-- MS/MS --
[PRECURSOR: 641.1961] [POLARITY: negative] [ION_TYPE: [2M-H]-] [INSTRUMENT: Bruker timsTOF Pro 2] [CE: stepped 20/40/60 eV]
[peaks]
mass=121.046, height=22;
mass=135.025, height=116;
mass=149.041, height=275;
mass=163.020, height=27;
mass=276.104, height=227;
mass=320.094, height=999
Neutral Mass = 321.1013
Formula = C16H16FNO5
Fragments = 320.094 C16H15FNO5-, 276.104 C15H15FNO3-, 135.025 C8H4FO-
Smiles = O=C(O)CN(C(=O)c1cc2cc(F)ccc2o1)C1CCOCC1
Name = 2-[1-(5-fluoro-1-benzofuran-2-yl)-N-(oxan-4-yl)formamido]acetic acid
